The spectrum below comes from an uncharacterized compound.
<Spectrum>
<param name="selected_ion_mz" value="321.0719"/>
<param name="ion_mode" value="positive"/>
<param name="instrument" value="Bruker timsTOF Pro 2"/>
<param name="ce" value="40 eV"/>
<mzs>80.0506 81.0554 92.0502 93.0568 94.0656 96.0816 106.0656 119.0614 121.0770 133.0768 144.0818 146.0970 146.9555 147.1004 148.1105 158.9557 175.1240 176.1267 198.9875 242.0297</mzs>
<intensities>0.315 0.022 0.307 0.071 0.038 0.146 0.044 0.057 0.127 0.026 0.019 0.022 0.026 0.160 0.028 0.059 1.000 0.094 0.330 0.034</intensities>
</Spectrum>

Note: [M+H]+ assumed; M = 321.0719 - 1.0073 = 320.0646 Da.
The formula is C14H17BrN4 (+3.0 ppm, RDBE 8).
Working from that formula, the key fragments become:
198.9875 C7H8BrN2+, loss of C7H10N2
175.1240 C11H15N2+, loss of C3H3BrN2
96.0816 C6H10N+, loss of C8H8BrN3
92.0502 C6H6N+, loss of C8H12BrN3
80.0506 C5H6N+, loss of C9H12BrN3
Fragment-to-structure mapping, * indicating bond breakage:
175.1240 *C1CCN(Cc2ccncc2)CC1
96.0816 *CN1CCC(*)CC1
92.0502 *Cc1ccncc1
80.0506 *c1ccncc1
So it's Brc1cnn(C2CCN(Cc3ccncc3)CC2)c1, which fits C14H17BrN4.
